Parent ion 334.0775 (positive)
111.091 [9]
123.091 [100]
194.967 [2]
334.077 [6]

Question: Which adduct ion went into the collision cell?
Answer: [M+H]+
Question: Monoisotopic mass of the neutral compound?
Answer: 333.0703
Question: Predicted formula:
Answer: C16H16ClN3OS
Question: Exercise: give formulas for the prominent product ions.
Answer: 123.091 C7H11N2+, 111.091 C6H11N2+
Question: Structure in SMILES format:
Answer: Cc1nn(C)c(C)c1CNC(=O)c1sc2ccccc2c1Cl
Question: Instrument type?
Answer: Orbitrap ID-X
Question: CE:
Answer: 30% (normalized)
